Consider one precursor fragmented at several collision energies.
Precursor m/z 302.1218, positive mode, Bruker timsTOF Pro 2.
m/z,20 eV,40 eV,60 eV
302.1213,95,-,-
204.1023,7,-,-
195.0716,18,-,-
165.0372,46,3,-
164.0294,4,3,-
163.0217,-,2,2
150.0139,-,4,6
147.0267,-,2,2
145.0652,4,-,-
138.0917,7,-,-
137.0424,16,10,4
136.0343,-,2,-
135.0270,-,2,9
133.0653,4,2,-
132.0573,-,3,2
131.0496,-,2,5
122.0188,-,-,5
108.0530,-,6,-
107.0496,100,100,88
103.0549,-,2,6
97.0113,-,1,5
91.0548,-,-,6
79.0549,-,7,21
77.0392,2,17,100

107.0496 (C7H7O+) is most intense at low collision energy but is overtaken by 77.0392 (C6H5+) at high collision energy.
Ion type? [M+H]+
Which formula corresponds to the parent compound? C17H19NO2S
Proposed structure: Cc1ccc(C2CC2C(=O)N(C)Cc2cccc(O)c2)s1
Compound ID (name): N-[(3-hydroxyphenyl)methyl]-N-methyl-2-(5-methylthiophen-2-yl)cyclopropane-1-carboxamide
